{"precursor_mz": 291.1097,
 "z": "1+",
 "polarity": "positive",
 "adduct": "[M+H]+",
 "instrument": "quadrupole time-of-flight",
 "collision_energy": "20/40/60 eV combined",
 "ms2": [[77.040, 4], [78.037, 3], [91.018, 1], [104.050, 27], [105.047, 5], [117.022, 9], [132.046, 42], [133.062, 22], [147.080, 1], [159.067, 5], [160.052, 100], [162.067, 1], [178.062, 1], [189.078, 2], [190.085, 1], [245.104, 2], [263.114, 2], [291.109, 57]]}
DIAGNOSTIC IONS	77.040 = phenyl
FORMULA	C13H14N4O4
GROUPS	carboxylic acid, amide, benzene ring, morpholine
SMILES	Cn1nnc2cc(C(=O)N3CCOC(C(=O)O)C3)ccc21
